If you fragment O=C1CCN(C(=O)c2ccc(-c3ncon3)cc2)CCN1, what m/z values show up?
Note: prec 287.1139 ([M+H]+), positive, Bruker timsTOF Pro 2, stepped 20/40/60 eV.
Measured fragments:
Small (up to 5%): 215.094 [C11H11N4O+]
Medium (5 to 30%): 90.035 [C6H4N+] 97.077 [C5H9N2+] 117.046 [C7H5N2+] 145.040 [C8H5N2O+] 216.079 [C11H10N3O2+]
Large (over 30%): 173.036 [C9H5N2O2+]
